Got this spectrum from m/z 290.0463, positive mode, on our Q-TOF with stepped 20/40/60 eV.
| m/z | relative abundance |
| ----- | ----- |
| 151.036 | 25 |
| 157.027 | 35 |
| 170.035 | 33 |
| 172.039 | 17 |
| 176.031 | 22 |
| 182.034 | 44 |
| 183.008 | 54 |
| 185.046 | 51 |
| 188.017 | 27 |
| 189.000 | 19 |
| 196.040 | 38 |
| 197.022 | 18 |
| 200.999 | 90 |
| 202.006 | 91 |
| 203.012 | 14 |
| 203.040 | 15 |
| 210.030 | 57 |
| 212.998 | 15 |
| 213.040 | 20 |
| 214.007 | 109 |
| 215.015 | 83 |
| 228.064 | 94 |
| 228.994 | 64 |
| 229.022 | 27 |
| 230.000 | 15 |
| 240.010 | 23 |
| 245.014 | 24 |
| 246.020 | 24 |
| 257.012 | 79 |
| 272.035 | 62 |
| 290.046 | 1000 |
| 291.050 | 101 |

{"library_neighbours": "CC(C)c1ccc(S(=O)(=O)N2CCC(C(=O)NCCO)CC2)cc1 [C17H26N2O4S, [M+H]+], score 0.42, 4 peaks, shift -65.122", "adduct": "[M+H]+", "formula": "C12H10F3NO2S", "neutral_losses": "H2O (water) to 272.035", "smiles": "COc1nsc(CO)c1-c1cccc(C(F)(F)F)c1"}
